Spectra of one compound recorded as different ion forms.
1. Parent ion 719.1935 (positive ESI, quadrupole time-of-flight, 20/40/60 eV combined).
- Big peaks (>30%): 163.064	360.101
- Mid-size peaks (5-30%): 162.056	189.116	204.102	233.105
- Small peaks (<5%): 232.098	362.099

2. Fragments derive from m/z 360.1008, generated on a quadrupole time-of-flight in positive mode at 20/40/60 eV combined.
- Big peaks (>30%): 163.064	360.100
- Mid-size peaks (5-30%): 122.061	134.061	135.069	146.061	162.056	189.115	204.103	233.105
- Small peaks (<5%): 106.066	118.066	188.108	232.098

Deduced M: 359.0931 from 719.1935 as [2M+H]+, 359.0935 from 360.1008 as [M+H]+.
Formula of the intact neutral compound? C19H18ClNO4. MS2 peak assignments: from the [2M+H]+ precursor, 360.101 C19H19ClNO4+, 232.098 C13H14NO3+, 204.102 C12H14NO2+, 162.056 C9H8NO2+. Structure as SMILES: CC(C)(Oc1ccc(Cl)cc1)C(=O)Oc1ccc2c(c1)CCC(=O)N2. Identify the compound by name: 2-oxo-1,2,3,4-tetrahydroquinolin-6-yl 2-(4-chlorophenoxy)-2-methylpropanoate.
